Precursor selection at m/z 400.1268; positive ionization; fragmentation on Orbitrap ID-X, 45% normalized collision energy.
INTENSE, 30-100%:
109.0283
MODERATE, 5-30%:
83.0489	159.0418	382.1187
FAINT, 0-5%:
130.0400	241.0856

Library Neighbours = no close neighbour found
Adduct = [M+H]+
Neutral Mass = 399.1195
Candidate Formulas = C21H16F3N3O2 (+0.2 ppm), C19H13N9O2 (+0.8 ppm), C11H23ClN7O5P (+2.1 ppm), C18H18ClN7O2 (-3.8 ppm); 76 CHNOPSFCl formulas within 5 ppm
Formula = C21H16F3N3O2
Smiles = Cc1occc1C(=O)Nc1nn(Cc2ccc(C(F)(F)F)cc2)c2ccccc12
Name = NP-G2-044
